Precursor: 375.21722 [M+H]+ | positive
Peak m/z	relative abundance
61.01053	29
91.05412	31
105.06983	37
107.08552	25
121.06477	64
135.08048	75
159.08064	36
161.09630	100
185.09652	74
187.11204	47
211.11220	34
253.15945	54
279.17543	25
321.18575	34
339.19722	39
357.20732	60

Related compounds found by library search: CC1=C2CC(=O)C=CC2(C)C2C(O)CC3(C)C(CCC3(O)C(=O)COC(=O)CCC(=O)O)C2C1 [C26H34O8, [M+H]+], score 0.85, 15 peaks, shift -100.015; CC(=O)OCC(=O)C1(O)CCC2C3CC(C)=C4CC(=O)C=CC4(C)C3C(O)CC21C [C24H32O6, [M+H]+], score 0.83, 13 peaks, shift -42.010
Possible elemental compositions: C17H33F3O3S (-0.8 ppm), C13H32FN4O5P (+1.4 ppm), C22H30O5 (+1.7 ppm); 26 CHNOPSFCl formulas within 5 ppm
From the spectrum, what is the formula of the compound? C22H30O5
Observed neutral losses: H2O (water) to 357.20732; H4O2 (two waters) to 339.19722
Class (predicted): Lipids and lipid-like molecules > Steroids and steroid derivatives > Hydroxysteroids
Report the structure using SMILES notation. CC1CC2C(C(O)CC3(C)C2CCC3(O)C(=O)CO)C2(C)C=CC(=O)C=C12
What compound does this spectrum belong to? methylprednisolone
Instrument: Orbitrap ID-X
Energy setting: stepped or merged NCE 15/20/60
